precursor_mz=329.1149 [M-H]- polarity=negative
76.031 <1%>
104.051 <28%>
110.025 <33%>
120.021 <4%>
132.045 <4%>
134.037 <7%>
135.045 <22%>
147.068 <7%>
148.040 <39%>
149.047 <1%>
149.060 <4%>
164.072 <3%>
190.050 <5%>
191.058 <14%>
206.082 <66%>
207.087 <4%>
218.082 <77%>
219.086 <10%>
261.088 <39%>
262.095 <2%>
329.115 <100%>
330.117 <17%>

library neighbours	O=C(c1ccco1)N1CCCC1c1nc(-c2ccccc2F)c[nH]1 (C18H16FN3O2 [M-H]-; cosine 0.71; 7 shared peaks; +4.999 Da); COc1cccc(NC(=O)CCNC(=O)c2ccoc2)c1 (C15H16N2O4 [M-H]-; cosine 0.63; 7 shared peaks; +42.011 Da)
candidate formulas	C17H18N2O5 (+1.8 ppm), C9H22N4O7S (+3.8 ppm), C17H27ClS2 (-6.3 ppm); 65 CHNOPSFCl formulas within 10 ppm
formula	C17H18N2O5
fragments	261.088 C13H13N2O4-, 218.082 C12H12NO3-, 206.082 C11H12NO3-, 148.040 C8H6NO2-, 110.025 C5H4NO2-
name	methyl 4-({3-[(furan-2-yl)formamido]propanamido}methyl)benzoate
smiles	COC(=O)c1ccc(CNC(=O)CCNC(=O)c2ccco2)cc1
instrument	Bruker timsTOF Pro 2
collision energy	20/40/60 eV combined
ccs	182.6
